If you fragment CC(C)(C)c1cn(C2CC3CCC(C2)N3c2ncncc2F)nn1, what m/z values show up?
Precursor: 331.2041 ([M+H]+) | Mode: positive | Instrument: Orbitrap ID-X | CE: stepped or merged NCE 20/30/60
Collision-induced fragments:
up to 5% | 95.049 139.066 152.062 [C7H7FN3+] 164.062 [C8H7FN3+] 178.078 [C9H9FN3+] 303.198
5 to 30% | 67.054 [C5H7+] 91.054 [C7H7+] 93.070 [C7H9+] 114.046 [C4H5FN3+] 126.046 [C5H5FN3+]
over 30% | 206.109 [C11H13FN3+] 331.204 [C17H24FN6+]
